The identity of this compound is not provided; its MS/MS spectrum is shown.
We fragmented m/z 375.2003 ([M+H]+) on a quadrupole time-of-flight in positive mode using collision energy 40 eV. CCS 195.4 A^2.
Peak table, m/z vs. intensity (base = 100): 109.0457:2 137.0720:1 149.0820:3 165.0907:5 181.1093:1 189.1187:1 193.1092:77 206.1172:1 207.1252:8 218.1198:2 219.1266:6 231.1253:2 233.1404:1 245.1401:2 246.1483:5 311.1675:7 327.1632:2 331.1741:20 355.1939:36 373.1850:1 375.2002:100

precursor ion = C20H25F2N4O+
fragments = 355.1939 C20H24FN4O+; 331.1741 C18H21F2N4+; 246.1483 C13H18N4O+; 207.1252 C10H15N4O+; 193.1092 C9H13N4O+; 165.0907 C8H11N3O+
formula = C20H24F2N4O
smiles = Fc1ccccc1C(F)C1CCN(c2cc(N3CCOCC3)ncn2)CC1
